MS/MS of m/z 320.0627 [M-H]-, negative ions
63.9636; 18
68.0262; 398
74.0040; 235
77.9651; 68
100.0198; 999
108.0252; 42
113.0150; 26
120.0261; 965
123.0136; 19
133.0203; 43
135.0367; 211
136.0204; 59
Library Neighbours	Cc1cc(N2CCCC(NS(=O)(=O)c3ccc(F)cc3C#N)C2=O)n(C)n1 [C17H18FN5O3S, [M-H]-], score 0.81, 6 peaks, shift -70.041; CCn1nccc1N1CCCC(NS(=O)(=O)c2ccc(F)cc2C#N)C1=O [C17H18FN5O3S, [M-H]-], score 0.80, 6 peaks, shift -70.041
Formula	C13H12FN5O2S
Precursor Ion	C13H11FN5O2S-
Fragments	120.0261 C7H3FN-, 100.0198 C7H2N-, 68.0262 C2H2N3-
Smiles	N#Cc1cc(F)ccc1S(=O)(=O)NC1CCCn2ncnc21
Instrument	Bruker timsTOF Pro 2
Collision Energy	60 eV
Ccs	167.4
